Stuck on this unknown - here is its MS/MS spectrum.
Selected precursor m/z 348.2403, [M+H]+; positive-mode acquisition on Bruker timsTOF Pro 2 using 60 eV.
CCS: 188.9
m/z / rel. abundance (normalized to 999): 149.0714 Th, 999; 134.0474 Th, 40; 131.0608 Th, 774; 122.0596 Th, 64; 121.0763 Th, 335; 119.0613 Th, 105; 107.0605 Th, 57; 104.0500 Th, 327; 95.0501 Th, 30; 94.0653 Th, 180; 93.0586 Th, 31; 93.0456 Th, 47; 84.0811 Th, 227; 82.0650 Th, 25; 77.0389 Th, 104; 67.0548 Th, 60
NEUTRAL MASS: 347.2321
PRECURSOR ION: C18H30N5O2+
FRAGMENTS: 149.0714 C8H9N2O+; 131.0608 C8H7N2+; 122.0596 C7H8NO+; 121.0763 C7H9N2+; 119.0613 C7H7N2+; 104.0500 C7H6N+; 94.0653 C6H8N+; 84.0811 C5H10N+
DIAGNOSTIC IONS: 84.0811 = tetrahydropyridinium (piperidine type)
FORMULA: C18H29N5O2
RDBE: 7
GROUPS: amide; urea; piperidine; pyrimidine
SMILES: c1(C(C)C)ncncc1C(=O)NC1CCN(C(=O)NC(C)(C)C)CC1
NAME: N-[1-(tert-butylcarbamoyl)piperidin-4-yl]-4-(propan-2-yl)pyrimidine-5-carboxamide
